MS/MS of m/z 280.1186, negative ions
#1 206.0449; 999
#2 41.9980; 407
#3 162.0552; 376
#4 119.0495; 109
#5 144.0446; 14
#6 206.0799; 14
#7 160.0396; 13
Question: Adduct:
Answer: [M-H]-
Question: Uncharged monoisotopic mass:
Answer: 281.1263
Question: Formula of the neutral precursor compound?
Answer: C14H19NO5
Question: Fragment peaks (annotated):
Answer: 206.0449 C10H8NO4-, 162.0552 C9H8NO2-, 119.0495 C8H7O-, 41.9980 CNO-
Question: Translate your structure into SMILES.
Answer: CC(C)(C)OC(=O)NC(CC(=O)O)c1cccc(O)c1
Question: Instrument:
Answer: Orbitrap ID-X
Question: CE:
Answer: merged NCE 15/20/60
